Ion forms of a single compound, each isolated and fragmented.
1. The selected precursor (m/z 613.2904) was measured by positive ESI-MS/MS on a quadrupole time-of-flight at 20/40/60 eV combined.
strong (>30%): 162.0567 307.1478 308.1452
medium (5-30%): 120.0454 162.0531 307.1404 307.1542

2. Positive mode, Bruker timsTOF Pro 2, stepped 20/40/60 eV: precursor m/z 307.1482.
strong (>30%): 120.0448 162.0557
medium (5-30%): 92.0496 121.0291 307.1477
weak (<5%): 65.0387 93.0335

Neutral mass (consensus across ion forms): 306.1416 from 613.2904 as [2M+H]+, 306.1409 from 307.1482 as [M+H]+
Formula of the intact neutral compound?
C16H22N2O2S
Determine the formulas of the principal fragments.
from the [M+H]+ precursor, 162.0557 C9H8NO2+; 120.0448 C7H6NO+; 92.0496 C6H6N+; 65.0387 C5H5+
Compound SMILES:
O=C(C)Nc1ccc(C(=O)NC2CCCCC2SC)cc1
